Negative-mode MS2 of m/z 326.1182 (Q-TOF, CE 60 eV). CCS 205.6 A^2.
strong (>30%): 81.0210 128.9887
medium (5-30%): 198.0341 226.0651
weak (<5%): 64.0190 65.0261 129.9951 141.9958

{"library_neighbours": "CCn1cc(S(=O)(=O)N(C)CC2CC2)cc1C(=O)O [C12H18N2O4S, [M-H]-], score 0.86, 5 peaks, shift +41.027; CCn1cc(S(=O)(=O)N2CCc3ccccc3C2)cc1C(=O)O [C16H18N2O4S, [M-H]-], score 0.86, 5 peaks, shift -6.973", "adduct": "[M-H]-", "candidate_formulas": "C14H21N3O4S (+0.6 ppm), C14H27ClFNS2 (-0.8 ppm), C16H19F2NO4 (-8.4 ppm); 50 CHNOPSFCl formulas within 10 ppm", "formula": "C14H21N3O4S", "smiles": "CCn1cc(S(=O)(=O)N2CCN(C3CC3)CC2)cc1C(=O)O"}
